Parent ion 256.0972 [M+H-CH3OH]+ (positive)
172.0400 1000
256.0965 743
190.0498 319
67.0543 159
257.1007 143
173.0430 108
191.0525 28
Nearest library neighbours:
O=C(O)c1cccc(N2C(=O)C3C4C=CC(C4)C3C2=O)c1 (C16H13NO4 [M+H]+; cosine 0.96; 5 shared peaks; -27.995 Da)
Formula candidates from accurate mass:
C16H17NO4 (+1.3 ppm), C8H21N3O6S (+3.6 ppm), C11H18ClN5O2 (+4.3 ppm), C11H17F4NO3 (+5.9 ppm), C9H22FN3O2S2 (+8.3 ppm); 31 CHNOPSFCl formulas within 10 ppm
Formula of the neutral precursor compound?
C16H17NO4
What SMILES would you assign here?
COC1CCCC1OC(=O)c1ccc(-c2cnco2)cc1
Can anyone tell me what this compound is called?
2-methoxycyclopentyl 4-(1,3-oxazol-5-yl)benzoate
Which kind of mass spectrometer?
Bruker timsTOF Pro 2
Collision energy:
20 eV
CCS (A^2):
155.3
